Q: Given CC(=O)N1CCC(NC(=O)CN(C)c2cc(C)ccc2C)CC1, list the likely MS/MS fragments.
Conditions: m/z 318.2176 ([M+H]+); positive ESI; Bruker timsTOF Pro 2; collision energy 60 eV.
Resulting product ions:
**LARGE [above 30% of base peak]** 105.070 [C8H9+] / 132.081 [C9H10N+] / 133.089 [C9H11N+] / 148.113 [C10H14N+]
**MEDIUM [5-30%]** 77.039 [C6H5+] / 79.055 / 91.054 [C7H7+] / 103.055 [C8H7+] / 117.058 [C8H7N+] / 118.066 [C8H8N+] / 120.082 [C8H10N+]
**SMALL [below 5%]** 107.086 [C8H11+] / 119.086 [C9H11+] / 135.104 [C9H13N+]
CCS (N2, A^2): 180.8
